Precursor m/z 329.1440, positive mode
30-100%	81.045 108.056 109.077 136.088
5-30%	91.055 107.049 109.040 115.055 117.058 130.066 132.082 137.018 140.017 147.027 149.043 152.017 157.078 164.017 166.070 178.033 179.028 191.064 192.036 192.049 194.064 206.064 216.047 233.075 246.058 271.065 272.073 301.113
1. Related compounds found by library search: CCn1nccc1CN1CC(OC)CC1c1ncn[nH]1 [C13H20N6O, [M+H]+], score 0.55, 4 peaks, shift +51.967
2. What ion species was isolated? [M+H]+
3. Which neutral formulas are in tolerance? C17H20N4OS (+2.9 ppm), C9H16F4N8O (-4.9 ppm), C11H20ClF3N6 (-7.0 ppm); 48 CHNOPSFCl formulas within 10 ppm
4. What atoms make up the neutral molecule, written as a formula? C17H20N4OS
5. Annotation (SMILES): CCn1ccnc1Cc1nc2sc3c(c2c(=O)[nH]1)CCCCC3
6. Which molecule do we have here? 5-[(1-ethyl-1H-imidazol-2-yl)methyl]-8-thia-4,6-diazatricyclo[7.5.0.0,2,7]tetradeca-1(9),2(7),5-trien-3-one
7. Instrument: Bruker timsTOF Pro 2
8. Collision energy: 60 eV
9. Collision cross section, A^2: 179.6
